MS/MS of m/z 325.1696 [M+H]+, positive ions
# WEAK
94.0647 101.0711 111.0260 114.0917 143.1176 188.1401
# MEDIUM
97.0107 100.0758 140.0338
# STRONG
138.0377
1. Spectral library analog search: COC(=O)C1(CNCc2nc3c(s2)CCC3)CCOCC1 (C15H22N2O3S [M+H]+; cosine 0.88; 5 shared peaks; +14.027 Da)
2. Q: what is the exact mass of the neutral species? 324.1620
3. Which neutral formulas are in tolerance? C15H24N4O2S (+1.0 ppm), C10H19F3N8O (-3.3 ppm), C22H25Cl (-6.6 ppm); 31 CHNOPSFCl formulas within 10 ppm
4. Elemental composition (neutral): C15H24N4O2S
5. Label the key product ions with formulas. 188.1401 C8H18N3O2+; 138.0377 C7H8NS+; 100.0758 C5H10NO+
6. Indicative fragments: 100.0758 = methylene-morpholinium
7. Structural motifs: amide; tertiary amine; morpholine; thiazole
8. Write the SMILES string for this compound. CN1CCOC(CN(CC(N)=O)Cc2nc3c(s2)CCC3)C1
9. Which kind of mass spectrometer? Bruker timsTOF Pro 2
10. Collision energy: 40 eV
11. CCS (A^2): 170.3
